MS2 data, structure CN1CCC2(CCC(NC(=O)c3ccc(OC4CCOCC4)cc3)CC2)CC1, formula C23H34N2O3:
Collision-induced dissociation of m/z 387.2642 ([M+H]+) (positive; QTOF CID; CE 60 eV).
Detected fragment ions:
303.2080:19%
302.2001:28%
209.1656:5%
181.1707:20%
166.1598:36%
138.0559:21%
121.0291:100%
107.0867:6%
95.0504:7%
93.0710:7%
93.0344:7%
79.0558:6%
